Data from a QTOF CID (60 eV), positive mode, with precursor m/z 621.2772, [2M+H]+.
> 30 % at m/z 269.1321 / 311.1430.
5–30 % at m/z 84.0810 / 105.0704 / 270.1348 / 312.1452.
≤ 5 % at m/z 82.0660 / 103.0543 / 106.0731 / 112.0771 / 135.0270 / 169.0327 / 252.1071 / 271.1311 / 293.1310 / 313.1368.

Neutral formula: C15H22N2O3S. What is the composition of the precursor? C30H45N4O6S2+. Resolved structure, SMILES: CCc1ccccc1S(=O)(=O)NCC1CCN(C(C)=O)C1. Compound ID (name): N-[(1-acetylpyrrolidin-3-yl)methyl]-2-ethylbenzene-1-sulfonamide.
